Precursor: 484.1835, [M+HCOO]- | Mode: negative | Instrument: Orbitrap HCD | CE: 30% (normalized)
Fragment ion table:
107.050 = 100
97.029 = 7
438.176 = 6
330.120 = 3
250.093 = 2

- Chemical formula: C22H25N5O5
- Compound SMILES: Cc1ccccc1OCC(O)Cn1c(NCc2ccco2)nc2c1c(=O)n(C)c(=O)n2C
